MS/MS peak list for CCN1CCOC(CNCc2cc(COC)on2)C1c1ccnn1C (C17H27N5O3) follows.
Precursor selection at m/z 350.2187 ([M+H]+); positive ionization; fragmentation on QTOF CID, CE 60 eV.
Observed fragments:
BIG PEAKS (above 30% of base peak) at m/z 125.0716 [C6H9N2O+].
MID-SIZE PEAKS (5-30%) at m/z 96.0687 [C5H8N2+] / 95.0610 [C5H7N2+] / 98.0605 [C5H8NO+] / 107.0611 [C6H7N2+] / 72.0818 [C4H10N+] / 97.0761 [C5H9N2+].
SMALL PEAKS (below 5%) at m/z 84.0456 [C4H6NO+] / 126.0555 [C6H8NO2+] / 100.0762 [C5H10NO+] / 80.0505 [C5H6N+].
